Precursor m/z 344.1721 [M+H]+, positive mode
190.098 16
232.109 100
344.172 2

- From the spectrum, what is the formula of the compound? C17H21N5O3
- MS2 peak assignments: 232.109 C12H14N3O2+, 190.098 C10H12N3O+
- Elucidated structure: Cc1cc(CNC(=O)CCc2c(C)c3c(C)nn(C)c3[nH]c2=O)no1
- Exam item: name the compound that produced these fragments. N-[(5-methyl-1,2-oxazol-3-yl)methyl]-3-{1,3,4-trimethyl-6-oxo-1H,6H,7H-pyrazolo[3,4-b]pyridin-5-yl}propanamide
- MS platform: Bruker timsTOF Pro 2
- CE: 20 eV
- CCS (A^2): 184.0
